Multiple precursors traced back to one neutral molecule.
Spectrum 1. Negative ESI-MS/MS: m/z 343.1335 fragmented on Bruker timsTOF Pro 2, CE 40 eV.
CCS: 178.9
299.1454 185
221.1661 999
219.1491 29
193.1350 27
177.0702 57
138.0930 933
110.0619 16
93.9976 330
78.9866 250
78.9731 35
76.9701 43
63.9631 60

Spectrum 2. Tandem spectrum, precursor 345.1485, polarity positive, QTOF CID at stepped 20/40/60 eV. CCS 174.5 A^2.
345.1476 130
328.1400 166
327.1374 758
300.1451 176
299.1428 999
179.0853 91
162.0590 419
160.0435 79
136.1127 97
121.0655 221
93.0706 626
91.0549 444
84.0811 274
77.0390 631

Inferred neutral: 344.1408 from 343.1335 as [M-H]-, 344.1412 from 345.1485 as [M+H]+
MolecularFormula: C15H24N2O5S
Assign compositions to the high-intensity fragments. from the [M-H]- precursor, 299.1454 C14H23N2O3S-, 221.1661 C13H21N2O-, 138.0930 C8H12NO-, 93.9976 CH4NO2S-, 78.9866 CH3O2S-
Structure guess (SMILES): CS(=O)(=O)N1CCC(CNC(=O)C2(C(=O)O)CC3(CCC3)C2)C1
